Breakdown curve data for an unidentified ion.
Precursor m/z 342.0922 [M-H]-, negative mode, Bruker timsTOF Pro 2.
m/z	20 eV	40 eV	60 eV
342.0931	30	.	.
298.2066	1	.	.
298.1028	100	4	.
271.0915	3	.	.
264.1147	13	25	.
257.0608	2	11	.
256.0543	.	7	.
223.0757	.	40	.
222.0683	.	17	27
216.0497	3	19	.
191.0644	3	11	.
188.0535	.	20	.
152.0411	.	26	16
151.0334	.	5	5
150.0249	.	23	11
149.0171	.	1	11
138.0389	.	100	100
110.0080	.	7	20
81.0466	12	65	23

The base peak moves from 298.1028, C16H16N3OS-, at the lowest energy to 138.0389, C7H8NS-, at the highest.
- What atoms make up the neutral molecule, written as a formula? C17H17N3O3S
- Annotated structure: C=CCN(C(=O)c1ccc(C(=O)O)cn1)c1nc2c(s1)CCCC2
